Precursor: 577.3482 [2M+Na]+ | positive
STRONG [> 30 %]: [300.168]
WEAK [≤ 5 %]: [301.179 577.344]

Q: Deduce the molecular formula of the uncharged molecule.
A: C15H23N3O2
Q: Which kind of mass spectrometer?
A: Bruker timsTOF Pro 2
Q: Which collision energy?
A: stepped 20/40/60 eV
Q: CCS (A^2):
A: 252.6
